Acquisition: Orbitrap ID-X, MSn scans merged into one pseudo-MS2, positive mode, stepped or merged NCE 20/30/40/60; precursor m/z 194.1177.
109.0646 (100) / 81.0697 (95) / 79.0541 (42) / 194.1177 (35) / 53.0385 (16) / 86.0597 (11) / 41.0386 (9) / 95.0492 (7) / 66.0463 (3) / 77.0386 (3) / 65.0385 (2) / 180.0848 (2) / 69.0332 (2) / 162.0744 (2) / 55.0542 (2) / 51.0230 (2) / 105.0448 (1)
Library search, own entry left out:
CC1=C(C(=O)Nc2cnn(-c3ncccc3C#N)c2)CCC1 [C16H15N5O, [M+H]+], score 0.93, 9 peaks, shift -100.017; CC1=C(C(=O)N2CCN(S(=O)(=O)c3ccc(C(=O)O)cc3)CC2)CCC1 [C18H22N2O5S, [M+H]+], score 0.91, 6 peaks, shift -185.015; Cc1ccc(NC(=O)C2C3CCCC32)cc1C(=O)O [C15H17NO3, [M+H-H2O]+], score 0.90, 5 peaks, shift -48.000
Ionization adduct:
[M+H-H2O]+
Formula:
C11H17NO3
Assigned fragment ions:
109.0646 C7H9O+; 95.0492 C6H7O+; 86.0597 C4H8NO+; 81.0697 C6H9+; 79.0541 C6H7+; 66.0463 C5H6+; 53.0385 C4H5+; 41.0386 C3H5+
Annotated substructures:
carboxylic acid, lactam
Structure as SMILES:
O=C(O)C1CCCCC1N1CCCC1=O
